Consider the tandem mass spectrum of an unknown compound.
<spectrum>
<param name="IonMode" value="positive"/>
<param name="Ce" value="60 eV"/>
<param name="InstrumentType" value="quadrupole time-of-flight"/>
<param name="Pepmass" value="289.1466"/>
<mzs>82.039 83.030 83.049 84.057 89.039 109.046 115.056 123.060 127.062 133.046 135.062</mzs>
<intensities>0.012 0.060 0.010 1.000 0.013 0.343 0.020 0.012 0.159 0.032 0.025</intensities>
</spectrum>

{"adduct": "[M+H]+", "neutral_mass": "288.1386", "fragments": "133.046 C9H6F+; 127.062 C4H7N4O+; 109.046 C7H6F+; 84.057 C3H6N3+", "diagnostic_ions": "109.046 = fluorobenzyl", "formula": "C15H17FN4O", "rdbe": "9", "smiles": "Cn1nncc1C(=O)NC1(Cc2cccc(F)c2)CCC1", "name": "N-{1-[(3-fluorophenyl)methyl]cyclobutyl}-1-methyl-1H-1,2,3-triazole-5-carboxamide"}
